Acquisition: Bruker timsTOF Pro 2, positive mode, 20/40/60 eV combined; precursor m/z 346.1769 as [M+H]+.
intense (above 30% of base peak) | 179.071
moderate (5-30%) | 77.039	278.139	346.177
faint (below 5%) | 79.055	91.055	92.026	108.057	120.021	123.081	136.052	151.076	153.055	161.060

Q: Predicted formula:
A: C18H23N3O4
Q: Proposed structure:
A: COc1cc(CN2CC(OC)CC2c2ncc[nH]2)cc2c1OCCO2
